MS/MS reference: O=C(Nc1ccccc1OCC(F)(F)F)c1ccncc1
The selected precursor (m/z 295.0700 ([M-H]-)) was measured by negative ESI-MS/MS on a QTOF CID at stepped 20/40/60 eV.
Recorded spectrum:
30-100% | 134.0247, 150.0360, 295.0700
5-30% | 99.0060, 102.0338, 212.0582, 235.0517, 255.0562, 275.0634
0-5% | 68.9953, 78.9989, 130.0279, 211.0457
Collision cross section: 170.8
